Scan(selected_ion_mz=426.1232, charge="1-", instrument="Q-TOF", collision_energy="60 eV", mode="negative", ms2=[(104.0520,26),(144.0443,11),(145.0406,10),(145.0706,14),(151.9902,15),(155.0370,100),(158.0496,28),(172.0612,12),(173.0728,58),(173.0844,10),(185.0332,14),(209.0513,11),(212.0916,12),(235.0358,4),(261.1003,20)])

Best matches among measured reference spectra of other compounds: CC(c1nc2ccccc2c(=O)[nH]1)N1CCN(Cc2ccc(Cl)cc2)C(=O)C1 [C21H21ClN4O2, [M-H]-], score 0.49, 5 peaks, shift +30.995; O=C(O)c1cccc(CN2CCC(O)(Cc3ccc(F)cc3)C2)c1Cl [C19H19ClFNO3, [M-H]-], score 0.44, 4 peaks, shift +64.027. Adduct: [M+HCOO]-. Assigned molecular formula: C21H20ClN3O2. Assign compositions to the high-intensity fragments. 173.0728 C10H9N2O-, 155.0370 C7H8ClN2-, 151.9902 C7H3ClNO-, 145.0406 C8H5N2O-, 144.0443 C9H6NO-. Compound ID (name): 2-chloro-N-cyclopropyl-5-[2-(1-methyl-1H-indol-3-yl)acetamido]benzamide. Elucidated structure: Cn1cc(CC(=O)Nc2ccc(Cl)c(C(=O)NC3CC3)c2)c2ccccc21.
